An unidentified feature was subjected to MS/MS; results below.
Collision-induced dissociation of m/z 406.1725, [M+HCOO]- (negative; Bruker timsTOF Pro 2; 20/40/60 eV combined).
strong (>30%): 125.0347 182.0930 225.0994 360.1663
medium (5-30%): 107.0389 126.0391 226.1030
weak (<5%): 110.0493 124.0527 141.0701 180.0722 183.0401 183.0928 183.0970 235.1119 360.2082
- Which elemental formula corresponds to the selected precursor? C18H24N5O6-
- Which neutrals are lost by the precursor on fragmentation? CH2O2 (formic acid from the adduct) to 360.1663
- What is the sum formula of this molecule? C17H23N5O4
- Total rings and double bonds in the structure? 9
- Annotation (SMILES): COc1cc(CCNC(=O)N2CC(C)OC(c3nc(C)no3)C2)ccn1
